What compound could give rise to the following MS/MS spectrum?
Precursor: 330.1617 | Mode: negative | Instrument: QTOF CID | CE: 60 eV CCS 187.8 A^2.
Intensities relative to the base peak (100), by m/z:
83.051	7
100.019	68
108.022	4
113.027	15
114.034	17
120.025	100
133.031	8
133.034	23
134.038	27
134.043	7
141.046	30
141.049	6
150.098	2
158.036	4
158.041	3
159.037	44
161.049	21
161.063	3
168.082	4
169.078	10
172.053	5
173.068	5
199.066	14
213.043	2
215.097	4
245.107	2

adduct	[M-H]-
formula	C18H22FN3O2
smiles	C1CN(Cc2ccc(F)c(C#N)c2)CCC1C(O)C(=O)NC1CC1
